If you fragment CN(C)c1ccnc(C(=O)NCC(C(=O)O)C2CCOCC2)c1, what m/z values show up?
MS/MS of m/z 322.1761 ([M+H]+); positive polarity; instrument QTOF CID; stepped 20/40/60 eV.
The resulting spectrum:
Large (above 30% of base peak)	121.076, 178.098, 322.177
Medium (5-30%)	94.066, 95.050, 106.053, 149.071, 304.166
Small (below 5%)	67.054, 79.041, 80.050, 81.057, 92.050, 93.057, 148.087
CCS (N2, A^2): 178.7
